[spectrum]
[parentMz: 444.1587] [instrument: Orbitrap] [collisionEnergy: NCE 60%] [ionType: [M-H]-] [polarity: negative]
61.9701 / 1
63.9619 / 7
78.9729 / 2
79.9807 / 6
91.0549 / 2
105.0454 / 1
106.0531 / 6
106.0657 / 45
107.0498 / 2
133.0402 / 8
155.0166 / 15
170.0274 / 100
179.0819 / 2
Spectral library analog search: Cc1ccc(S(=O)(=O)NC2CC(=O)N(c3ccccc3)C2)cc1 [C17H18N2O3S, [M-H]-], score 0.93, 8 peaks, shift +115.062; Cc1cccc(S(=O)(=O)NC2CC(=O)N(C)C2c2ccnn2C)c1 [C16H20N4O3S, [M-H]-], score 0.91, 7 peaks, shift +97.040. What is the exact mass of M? 445.1671. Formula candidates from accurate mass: C14H23N9O8 (-2.2 ppm), C22H27N3O5S (-2.6 ppm), C18H23N9O3S (+3.4 ppm), C19H37Cl2NO2S2 (+3.8 ppm); 99 CHNOPSFCl formulas within 5 ppm. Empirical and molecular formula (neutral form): C22H27N3O5S. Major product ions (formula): 170.0274 C7H8NO2S-; 155.0166 C7H7O2S-; 106.0657 C7H8N-. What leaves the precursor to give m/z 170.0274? C15H18N2O3. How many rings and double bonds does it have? 11. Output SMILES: O=C(Nc1ccc(NC(=O)C2CCN(S(=O)(=O)c3ccc(C)cc3)CC2)cc1)OCC.
